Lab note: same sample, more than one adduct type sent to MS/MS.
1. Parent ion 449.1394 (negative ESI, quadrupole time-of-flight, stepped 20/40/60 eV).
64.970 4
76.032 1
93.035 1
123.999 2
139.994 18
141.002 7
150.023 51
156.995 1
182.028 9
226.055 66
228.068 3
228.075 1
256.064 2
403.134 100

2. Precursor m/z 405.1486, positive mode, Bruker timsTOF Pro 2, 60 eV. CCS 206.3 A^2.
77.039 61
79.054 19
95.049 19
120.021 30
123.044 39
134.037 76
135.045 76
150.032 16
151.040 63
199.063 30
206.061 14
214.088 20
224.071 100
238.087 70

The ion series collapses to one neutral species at 404.1412 from 449.1394 as [M+HCOO]-, 404.1413 from 405.1486 as [M+H]+.
- what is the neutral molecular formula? C20H24N2O5S
- Label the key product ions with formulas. from the [M+HCOO]- precursor, 403.134 C20H23N2O5S-, 226.055 C10H12NO3S-, 182.028 C8H8NO2S-, 150.023 C4H8NO3S-, 139.994 C6H4O2S-
- Please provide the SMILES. COc1ccc(S(=O)(=O)N2CCOCC2)cc1C(=O)Nc1cc(C)cc(C)c1
